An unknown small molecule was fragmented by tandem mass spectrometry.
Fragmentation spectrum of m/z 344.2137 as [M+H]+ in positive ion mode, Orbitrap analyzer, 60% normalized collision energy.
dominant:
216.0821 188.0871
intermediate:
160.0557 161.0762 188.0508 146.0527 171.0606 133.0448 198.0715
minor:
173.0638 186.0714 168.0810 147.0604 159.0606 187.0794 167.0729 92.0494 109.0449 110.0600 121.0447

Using [M+H]+, the arithmetic 344.2137 - 1.0073 gives 343.2064 Da for M.
For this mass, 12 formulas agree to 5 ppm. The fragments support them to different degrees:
C12H28ClF2N7 +0.4 ppm, 51%
C20H26FN3O +1.3 ppm, 100%
C10H24F3N9O +2.4 ppm, 78%
Going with C20H26FN3O here - most fragments fit it, +1.3 ppm off, RDBE 9.
Diagnostic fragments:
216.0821 C13H11FNO+, loss of C7H16N2
198.0715 C13H9FN+, loss of C7H18N2O
188.0871 C12H11FN+, loss of C8H16N2O
188.0508 C11H7FNO+, loss of C9H20N2
186.0714 C12H9FN+, loss of C8H18N2O
173.0638 C11H8FN+, loss of C9H19N2O
171.0606 C12H8F+, loss of C8H19N3O
168.0810 C12H10N+, loss of C8H17FN2O
160.0557 C10H7FN+, loss of C10H20N2O
Which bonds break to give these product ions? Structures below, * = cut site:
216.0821 *C(=O)c1cc(-c2ccc(F)cc2)cn1CC
188.0871 *c1cc(-c2ccc(F)cc2)cn1CC
188.0508 *C(=O)c1cc(-c2ccc(F)cc2)cn1*
186.0714 *c1cc(-c2ccc(F)cc2)cn1CC
The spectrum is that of 1-[1-ETHYL-4-(4-FLUOROPHENYL)-1H-PYRROLE-2-CARBONYL]-4-PROPYLPIPERAZINE, C20H26FN3O, SMILES CCCN1CCN(C(=O)c2cc(-c3ccc(F)cc3)cn2CC)CC1.
Isomers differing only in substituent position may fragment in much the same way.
